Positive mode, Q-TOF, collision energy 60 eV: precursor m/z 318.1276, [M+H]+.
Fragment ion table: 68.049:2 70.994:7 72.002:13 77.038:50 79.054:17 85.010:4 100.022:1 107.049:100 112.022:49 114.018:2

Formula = C16H19N3O2S
Smiles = Cc1csc(CNC(=O)N(Cc2cccc(O)c2)C2CC2)n1
